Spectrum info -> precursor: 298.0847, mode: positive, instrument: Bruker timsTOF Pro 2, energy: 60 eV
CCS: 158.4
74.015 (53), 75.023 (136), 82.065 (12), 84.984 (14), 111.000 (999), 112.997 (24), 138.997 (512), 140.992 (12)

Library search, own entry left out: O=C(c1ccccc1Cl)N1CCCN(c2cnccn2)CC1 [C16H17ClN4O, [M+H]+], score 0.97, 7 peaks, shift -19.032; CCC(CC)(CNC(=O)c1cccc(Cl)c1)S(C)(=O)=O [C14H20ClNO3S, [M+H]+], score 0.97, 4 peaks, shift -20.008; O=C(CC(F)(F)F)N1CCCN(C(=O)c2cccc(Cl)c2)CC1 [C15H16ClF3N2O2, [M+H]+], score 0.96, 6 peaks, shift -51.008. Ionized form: [M+H]+. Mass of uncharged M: 297.0768. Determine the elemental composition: C14H16ClNO4. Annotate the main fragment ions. 111.000 C6H4Cl+, 75.023 C6H3+, 74.015 C6H2+. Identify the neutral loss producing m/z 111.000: C8H13NO4. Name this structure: 1-(2-chlorobenzoyl)-2-(methoxymethyl)pyrrolidine-2-carboxylic acid. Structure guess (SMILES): COCC1(C(=O)O)CCCN1C(=O)c1ccccc1Cl.
